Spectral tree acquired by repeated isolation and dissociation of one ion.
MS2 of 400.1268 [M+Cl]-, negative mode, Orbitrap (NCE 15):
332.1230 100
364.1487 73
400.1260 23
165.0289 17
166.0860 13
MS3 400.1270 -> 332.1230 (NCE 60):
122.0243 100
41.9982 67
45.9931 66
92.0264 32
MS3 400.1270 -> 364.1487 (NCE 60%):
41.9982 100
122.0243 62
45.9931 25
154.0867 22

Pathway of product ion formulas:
C17H23ClN3O6- -(CH5ClO)-> C16H18N3O5-
C17H23ClN3O6- -(ClH)-> C17H22N3O6-
FORMULA	C17H23N3O6
SMILES	COC(=O)C(CC(C)C)NC(=O)CCNC(=O)c1ccc([N+](=O)[O-])cc1
